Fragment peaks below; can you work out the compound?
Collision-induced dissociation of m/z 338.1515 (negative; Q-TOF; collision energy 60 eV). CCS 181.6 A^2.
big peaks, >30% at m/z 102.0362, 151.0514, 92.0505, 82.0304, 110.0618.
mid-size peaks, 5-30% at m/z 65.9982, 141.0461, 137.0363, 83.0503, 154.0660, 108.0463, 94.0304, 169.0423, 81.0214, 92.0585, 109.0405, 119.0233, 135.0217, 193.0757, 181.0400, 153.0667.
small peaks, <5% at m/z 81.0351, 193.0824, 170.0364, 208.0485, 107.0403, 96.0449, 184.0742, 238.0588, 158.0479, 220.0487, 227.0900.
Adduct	[M-H]-
Formula	C19H21N3O3
Smiles	CCc1noc(C)c1C(=O)NC1(c2cccc(C#N)c2)CCOCC1
Name	N-[4-(3-cyanophenyl)oxan-4-yl]-3-ethyl-5-methyl-1,2-oxazole-4-carboxamide
